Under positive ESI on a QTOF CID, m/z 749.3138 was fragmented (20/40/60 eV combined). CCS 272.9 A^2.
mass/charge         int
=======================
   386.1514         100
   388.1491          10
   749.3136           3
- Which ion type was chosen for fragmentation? [2M+Na]+
- Composition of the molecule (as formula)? C18H25N3O3S
- Precursor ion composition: C36H50N6NaO6S2+
